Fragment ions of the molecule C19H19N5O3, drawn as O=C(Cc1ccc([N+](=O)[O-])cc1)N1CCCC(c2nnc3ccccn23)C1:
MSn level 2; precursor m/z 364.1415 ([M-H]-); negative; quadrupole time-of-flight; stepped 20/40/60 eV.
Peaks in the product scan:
364.1413|100 <C19H18N5O3->
136.0404|72 <C7H6NO2->
162.0199|17 <C8H4NO3->
118.0412|7 <C6H4N3->
132.0567|6 <C7H6N3->
132.0221|6
91.0298|3
201.1146|2 <C11H13N4->
Ion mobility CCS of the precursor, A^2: 192.1
